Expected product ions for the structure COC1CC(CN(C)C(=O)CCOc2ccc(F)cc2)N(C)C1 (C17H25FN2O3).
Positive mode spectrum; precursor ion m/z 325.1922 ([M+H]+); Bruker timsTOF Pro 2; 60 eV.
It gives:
96.081	1.00 = C6H10N+
94.066	0.54
128.108	0.42 = C7H14NO+
81.058	0.41 = C5H7N+
95.030	0.39 = C6H4F+
82.065	0.35 = C5H8N+
80.050	0.34 = C5H6N+
125.041	0.20 = C7H6FO+
68.050	0.17 = C4H6N+
97.046	0.17 = C6H6F+
84.081	0.14 = C5H10N+
79.054	0.13 = C6H7+
Ion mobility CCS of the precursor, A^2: 174.7
